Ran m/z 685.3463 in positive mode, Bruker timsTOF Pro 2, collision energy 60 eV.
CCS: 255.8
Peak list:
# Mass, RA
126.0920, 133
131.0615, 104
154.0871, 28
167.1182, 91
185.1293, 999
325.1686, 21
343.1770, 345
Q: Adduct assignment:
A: [2M+H]+
Q: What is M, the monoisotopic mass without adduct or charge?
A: 342.1692
Q: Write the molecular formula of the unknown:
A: C18H22N4O3
Q: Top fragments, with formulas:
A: 343.1770 C18H23N4O3+, 185.1293 C9H17N2O2+, 167.1182 C9H15N2O+, 131.0615 C8H7N2+, 126.0920 C7H12NO+
Q: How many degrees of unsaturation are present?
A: 10
Q: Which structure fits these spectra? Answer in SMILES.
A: CNC(=O)C12CCOCC1CN(C(=O)Cc1ccc3cn[nH]c3c1)C2
Q: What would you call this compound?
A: (3aR,7aR)-2-[2-(1H-indazol-6-yl)acetyl]-N-methyl-octahydropyrano[3,4-c]pyrrole-7a-carboxamide
